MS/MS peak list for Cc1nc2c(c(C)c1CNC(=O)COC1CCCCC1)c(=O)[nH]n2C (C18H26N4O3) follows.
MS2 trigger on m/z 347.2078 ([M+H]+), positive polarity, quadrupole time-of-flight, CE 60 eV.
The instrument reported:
(91.055 4)
(94.066 3) (C6H8N+)
(104.050 3)
(118.066 14)
(119.071 12)
(121.077 4)
(132.082 3)
(133.089 9)
(146.069 9)
(147.079 6)
(161.087 3)
(163.076 6)
(174.068 4) (C9H8N3O+)
(175.075 100)
(178.098 2) (C9H12N3O+)
(190.098 71) (C10H12N3O+)
Ion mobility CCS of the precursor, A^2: 192.1
